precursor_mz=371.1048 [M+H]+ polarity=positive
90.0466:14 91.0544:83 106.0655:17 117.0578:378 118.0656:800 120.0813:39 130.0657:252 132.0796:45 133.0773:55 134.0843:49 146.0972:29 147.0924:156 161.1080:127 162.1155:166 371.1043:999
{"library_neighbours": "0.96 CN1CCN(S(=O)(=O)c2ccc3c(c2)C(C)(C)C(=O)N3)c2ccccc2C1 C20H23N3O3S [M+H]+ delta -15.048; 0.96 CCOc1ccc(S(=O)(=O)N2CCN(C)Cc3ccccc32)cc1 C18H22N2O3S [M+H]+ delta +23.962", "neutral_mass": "370.0963", "formula": "C17H17F3N2O2S", "fragments": "162.1155 C10H14N2+, 134.0843 C8H10N2+, 132.0796 C9H10N+, 120.0813 C8H10N+, 118.0656 C8H8N+, 117.0578 C8H7N+, 91.0544 C7H7+", "groups": "tertiary amine; aniline nitrogen; sulfonamide; benzene ring; trifluoromethyl", "smiles": "CN1CCN(S(=O)(=O)c2ccccc2C(F)(F)F)c2ccccc2C1", "instrument": "Bruker timsTOF Pro 2", "collision_energy": "20/40/60 eV combined", "ccs": "171.1"}
